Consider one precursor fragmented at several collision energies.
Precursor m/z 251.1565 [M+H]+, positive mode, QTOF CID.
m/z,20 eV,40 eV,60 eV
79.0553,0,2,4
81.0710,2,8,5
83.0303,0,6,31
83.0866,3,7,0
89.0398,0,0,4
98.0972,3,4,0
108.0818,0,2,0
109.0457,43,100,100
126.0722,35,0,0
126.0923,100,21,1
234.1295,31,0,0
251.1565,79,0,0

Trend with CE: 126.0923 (C7H12NO+) dominant early, 109.0457 (C7H6F+) dominant late.
Annotate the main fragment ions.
234.1295 C14H17FNO+; 126.0923 C7H12NO+; 126.0722 C7H9FN+; 109.0457 C7H6F+
Which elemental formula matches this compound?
C14H19FN2O
Structure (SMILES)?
NC1CCCC(C(=O)NCc2cccc(F)c2)C1
